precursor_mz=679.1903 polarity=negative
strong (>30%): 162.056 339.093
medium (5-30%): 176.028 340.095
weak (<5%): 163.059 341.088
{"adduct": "[2M-H]-", "formula": "C17H16N4O2S", "fragments": "162.056 C9H8NO2-", "smiles": "O=C(c1cccc(O)c1)N1CCN(c2ncnc3ccsc23)CC1", "instrument": "Bruker timsTOF Pro 2", "collision_energy": "60 eV", "ccs": "250.8"}
